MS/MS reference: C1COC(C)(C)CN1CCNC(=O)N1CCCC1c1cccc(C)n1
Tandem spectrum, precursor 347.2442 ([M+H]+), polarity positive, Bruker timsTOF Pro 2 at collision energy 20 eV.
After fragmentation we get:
<peaks>
• 347.2452 — 62
• 232.1446 — 7
• 189.1029 — 3
• 185.1292 — 65
• 163.1237 — 100
</peaks>
Collision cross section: 184.9
